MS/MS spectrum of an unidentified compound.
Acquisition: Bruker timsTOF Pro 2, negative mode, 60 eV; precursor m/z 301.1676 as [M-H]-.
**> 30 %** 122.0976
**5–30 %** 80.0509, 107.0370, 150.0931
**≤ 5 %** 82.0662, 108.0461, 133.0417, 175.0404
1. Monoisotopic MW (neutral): 302.1743
2. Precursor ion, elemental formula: C16H21N4O2-
3. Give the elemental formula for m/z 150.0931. C9H12NO-
4. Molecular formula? C16H22N4O2
5. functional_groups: amide, phenol, pyridine, pyrazole
6. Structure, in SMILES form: Cc1nn(C)c(NC(=O)c2cc(O)nc(CC(C)C)c2)c1C
7. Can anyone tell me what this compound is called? 2-hydroxy-6-(2-methylpropyl)-N-(1,3,4-trimethyl-1H-pyrazol-5-yl)pyridine-4-carboxamide
